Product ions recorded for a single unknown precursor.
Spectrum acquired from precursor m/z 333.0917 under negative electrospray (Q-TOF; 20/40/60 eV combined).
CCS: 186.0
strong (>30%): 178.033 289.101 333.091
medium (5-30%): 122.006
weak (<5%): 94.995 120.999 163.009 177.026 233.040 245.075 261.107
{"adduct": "[M-H]-", "formula": "C16H18N2O4S", "groups": "carboxylic acid; amide; lactam; thioether; benzene ring; piperidine", "name": "1-(2-methyl-3-oxo-3,4-dihydro-2H-1,4-benzothiazine-6-carbonyl)piperidine-3-carboxylic acid", "smiles": "CC1Sc2ccc(C(=O)N3CCCC(C(=O)O)C3)cc2NC1=O"}
